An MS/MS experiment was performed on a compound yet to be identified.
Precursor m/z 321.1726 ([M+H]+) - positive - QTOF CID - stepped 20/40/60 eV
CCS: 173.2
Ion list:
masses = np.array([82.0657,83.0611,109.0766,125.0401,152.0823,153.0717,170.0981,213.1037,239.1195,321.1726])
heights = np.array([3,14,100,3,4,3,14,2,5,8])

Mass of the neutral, [M+H]+ basis: 321.1726 - 1.0073 = 320.1653 Da
Note: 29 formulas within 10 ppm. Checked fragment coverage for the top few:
C17H25N2O2P -0.1 ppm, 100%
C16H21FN4O2 +1.5 ppm, 100%
C19H20N4O +5.0 ppm, 100%
Equal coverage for C16H21FN4O2 and C19H20N4O in the MS/MS; the formula we report is C16H21FN4O2 (+1.5 ppm, RDBE 8).
Reading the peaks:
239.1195 C12H16FN2O2+, loss of C4H6N2
170.0981 C9H13FNO+, loss of C7H9N3O
153.0717 C9H10FO+, loss of C7H12N4O
152.0823 C7H10N3O+, loss of C9H12FNO
109.0766 C6H9N2+, loss of C10H13FN2O2
83.0611 C4H7N2+, loss of C12H15FN2O2
Here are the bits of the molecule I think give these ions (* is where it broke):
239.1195 *C(C)NC(=O)NC(C)COc1ccccc1F
170.0981 *NC(C)COc1ccccc1F
153.0717 *C(C)COc1ccccc1F
152.0823 *C(=O)NC(C)c1cnn(C)c1
Final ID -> CC(COc1ccccc1F)NC(=O)NC(C)c1cnn(C)c1 | C16H21FN4O2
